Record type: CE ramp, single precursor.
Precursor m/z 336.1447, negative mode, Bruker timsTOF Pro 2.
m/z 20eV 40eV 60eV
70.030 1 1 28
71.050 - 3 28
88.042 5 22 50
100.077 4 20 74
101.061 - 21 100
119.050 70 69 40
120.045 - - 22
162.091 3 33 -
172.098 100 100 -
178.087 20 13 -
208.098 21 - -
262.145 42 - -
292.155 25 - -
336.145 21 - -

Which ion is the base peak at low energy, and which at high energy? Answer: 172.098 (C8H14NO3-) and 101.061 (C5H9O2-), respectively.
Adduct: [M-H]-
Formula: C17H23NO6
Smiles: CC(OCC1CCCO1)C(=O)NCc1ccc(OC)c(C(=O)O)c1
